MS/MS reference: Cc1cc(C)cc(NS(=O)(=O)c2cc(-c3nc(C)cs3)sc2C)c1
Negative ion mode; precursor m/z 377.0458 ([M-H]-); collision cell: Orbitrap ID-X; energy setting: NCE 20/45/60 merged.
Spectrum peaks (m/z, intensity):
Mass: 119.0733; 120.0812; 120.9985; 133.0107; 153.9782; 160.0217; 179.9939; 191.9937; 193.0015; 256.9636; 377.0455
RelativeIntensity: 15; 29; 6; 2; 18; 4; 4; 14; 78; 3; 100
annotation: C8H9N-; C8H10N-; C6H3NS-; -; -; -; C8H6NS2-; C9H6NS2-; C9H7NS2-; C9H7NO2S3-; C17H17N2O2S3-
